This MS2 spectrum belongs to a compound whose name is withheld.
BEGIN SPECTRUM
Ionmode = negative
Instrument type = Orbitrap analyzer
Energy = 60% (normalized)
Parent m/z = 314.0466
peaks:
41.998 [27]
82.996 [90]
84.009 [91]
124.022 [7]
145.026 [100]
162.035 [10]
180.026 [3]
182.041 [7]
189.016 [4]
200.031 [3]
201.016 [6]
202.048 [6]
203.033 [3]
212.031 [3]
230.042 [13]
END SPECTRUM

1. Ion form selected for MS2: [M-H]-
2. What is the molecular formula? C14H12F3NO2S
3. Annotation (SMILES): O=C(NCC(O)c1cccs1)c1cccc(C(F)(F)F)c1
